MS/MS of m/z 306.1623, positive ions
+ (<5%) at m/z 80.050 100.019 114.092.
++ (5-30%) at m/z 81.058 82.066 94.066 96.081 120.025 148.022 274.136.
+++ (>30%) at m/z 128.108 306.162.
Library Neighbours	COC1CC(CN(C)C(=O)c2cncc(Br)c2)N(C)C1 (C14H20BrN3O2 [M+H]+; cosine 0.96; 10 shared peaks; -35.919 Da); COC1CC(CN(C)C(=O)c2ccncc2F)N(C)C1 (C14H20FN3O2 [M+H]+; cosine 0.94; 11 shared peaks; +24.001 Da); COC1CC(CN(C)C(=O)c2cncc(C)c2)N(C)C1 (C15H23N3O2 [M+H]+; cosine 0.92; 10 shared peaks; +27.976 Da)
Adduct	[M+H]+
Candidate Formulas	C17H24NO2P (+1.8 ppm), C16H20FN3O2 (+3.5 ppm), C11H21ClFN7 (+6.3 ppm), C13H21F6N (-9.2 ppm), C14H28NO2PS (-9.2 ppm); 24 CHNOPSFCl formulas within 10 ppm
Formula	C16H20FN3O2
Smiles	COC1CC(CN(C)C(=O)c2ccc(F)c(C#N)c2)N(C)C1
Instrument	Bruker timsTOF Pro 2
Collision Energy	20/40/60 eV combined
Ccs	172.2
